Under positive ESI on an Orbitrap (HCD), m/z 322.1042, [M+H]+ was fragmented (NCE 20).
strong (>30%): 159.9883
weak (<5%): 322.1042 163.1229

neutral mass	321.0970
precursor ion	C15H20N3OS2+
fragments	159.9883 C5H6NOS2+
formula	C15H19N3OS2
rdbe	8
groups	amide; aniline nitrogen; thioether; benzene ring; piperazine
smiles	O=C(CSC1=NCCS1)N1CCN(c2ccccc2)CC1
name	2-(4,5-dihydro-1,3-thiazol-2-ylsulfanyl)-1-(4-phenylpiperazin-1-yl)ethanone
